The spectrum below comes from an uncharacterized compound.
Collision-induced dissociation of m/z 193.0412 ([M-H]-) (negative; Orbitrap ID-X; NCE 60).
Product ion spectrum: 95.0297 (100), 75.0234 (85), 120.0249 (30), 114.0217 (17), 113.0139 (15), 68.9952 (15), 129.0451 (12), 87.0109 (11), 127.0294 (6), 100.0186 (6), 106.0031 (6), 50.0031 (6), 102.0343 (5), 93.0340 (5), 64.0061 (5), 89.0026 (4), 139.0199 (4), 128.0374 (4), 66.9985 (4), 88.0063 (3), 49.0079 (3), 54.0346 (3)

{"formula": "C9H7FN2O2", "smiles": "Cn1ncc2ccc(F)c(C(=O)O)c21", "name": "6-fluoro-1-methyl-1H-indazole-7-carboxylic acid"}
